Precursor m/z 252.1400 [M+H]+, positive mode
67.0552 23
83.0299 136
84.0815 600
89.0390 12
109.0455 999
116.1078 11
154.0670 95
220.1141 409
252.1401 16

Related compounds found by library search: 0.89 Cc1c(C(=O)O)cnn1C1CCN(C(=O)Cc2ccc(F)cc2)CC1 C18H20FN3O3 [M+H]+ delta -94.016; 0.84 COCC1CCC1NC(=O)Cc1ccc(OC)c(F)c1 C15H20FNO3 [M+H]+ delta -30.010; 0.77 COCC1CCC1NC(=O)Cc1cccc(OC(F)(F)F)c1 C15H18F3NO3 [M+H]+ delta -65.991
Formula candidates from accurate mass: C14H18FNO2 (+2.3 ppm), C14H21NOS (-6.6 ppm), C7H15F2N7O (+8.4 ppm), C9H21N3O3S (+9.4 ppm); 8 CHNOPSFCl formulas within 10 ppm
Top-ranked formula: C14H18FNO2
What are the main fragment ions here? 220.1141 C13H15FNO+; 154.0670 C8H9FNO+; 109.0455 C7H6F+; 84.0815 C5H10N+
Are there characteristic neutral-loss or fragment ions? 109.0455 = fluorobenzyl
Which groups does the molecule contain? amide; methoxy; benzene ring; aryl fluoride
SMILES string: COCC1CCC1NC(=O)Cc1cccc(F)c1
Instrument: Bruker timsTOF Pro 2
Energy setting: 20/40/60 eV combined
